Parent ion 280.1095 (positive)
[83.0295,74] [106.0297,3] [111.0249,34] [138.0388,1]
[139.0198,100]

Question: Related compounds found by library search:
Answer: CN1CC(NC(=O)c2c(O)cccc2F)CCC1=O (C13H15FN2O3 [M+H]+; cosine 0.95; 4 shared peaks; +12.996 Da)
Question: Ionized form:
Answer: [M+H]+
Question: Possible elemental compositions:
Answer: C13H14FN3O3 (+1.1 ppm), C11H19FNO4P (-4.8 ppm), C12H19ClFNO3 (-5.5 ppm), C13H17ClF3N (+7.4 ppm), C21H13N (-9.2 ppm); 26 CHNOPSFCl formulas within 10 ppm
Question: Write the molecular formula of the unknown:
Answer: C13H14FN3O3
Question: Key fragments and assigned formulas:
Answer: 111.0249 C6H4FO+, 83.0295 C5H4F+
Question: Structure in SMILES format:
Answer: CC(=O)NC(C)(C)c1noc(-c2ccc(O)cc2F)n1
Question: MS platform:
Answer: Bruker timsTOF Pro 2
Question: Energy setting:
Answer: 60 eV
Question: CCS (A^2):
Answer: 160.2
